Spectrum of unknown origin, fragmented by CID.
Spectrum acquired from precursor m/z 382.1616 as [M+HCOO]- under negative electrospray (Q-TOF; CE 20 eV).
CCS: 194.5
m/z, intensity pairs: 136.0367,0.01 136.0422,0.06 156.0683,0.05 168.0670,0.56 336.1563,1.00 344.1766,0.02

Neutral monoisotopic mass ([M+HCOO]-): 382.1616 - 44.9982 = 337.1634 Da
10 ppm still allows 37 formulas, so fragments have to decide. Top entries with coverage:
C16H23N3O5 -1.1 ppm, 99%
C12H19F4N7 -1.2 ppm, 99%
C10H24N7O4P +2.0 ppm, 99%
C17H19N7O -5.1 ppm, 99%
C12H19N9O3 +6.9 ppm, 99%
Fragments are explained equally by C16H23N3O5 and C12H19F4N7; identified formula C16H23N3O5 (-1.1 ppm, RDBE 7).
Annotated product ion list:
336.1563 C16H22N3O5-, loss of formic acid from the adduct (CH2O2)
168.0670 C8H10NO3-, loss of C9H14N2O4
156.0683 C7H10NO3-, loss of C10H14N2O4
136.0422 C7H6NO2-, loss of C10H18N2O5
Substructures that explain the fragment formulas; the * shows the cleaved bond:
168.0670 *NCc1cc(C(=O)OC)c(C)o1
Match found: C16H23N3O5 / COC(=O)c1cc(CNC(=O)NC(C)CN2CCCC2=O)oc1C
Chiral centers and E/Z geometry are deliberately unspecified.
